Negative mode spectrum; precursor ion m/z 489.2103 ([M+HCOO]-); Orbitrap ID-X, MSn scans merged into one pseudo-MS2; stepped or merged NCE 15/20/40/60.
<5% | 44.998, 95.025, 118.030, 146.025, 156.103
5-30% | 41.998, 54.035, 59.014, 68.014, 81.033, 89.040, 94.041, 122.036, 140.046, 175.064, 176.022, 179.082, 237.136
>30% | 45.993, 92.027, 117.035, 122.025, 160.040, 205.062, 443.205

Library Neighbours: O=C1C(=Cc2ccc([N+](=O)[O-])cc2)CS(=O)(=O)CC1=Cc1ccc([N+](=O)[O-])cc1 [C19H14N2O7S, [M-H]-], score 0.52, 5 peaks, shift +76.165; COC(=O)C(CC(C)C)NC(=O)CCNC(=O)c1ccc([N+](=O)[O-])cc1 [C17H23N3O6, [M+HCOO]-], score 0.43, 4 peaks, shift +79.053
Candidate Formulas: C21H28N6O5 (0.0 ppm), C24H32F4OS (+2.5 ppm), C16H28F4N6O4 (+2.9 ppm); 73 CHNOPSFCl formulas within 5 ppm
Formula: C21H28N6O5
Smiles: C(CC)(NC(=O)Nc1cnn(CC(=O)N2CC(C)OC(C)C2)c1)c1cccc([N+](=O)[O-])c1
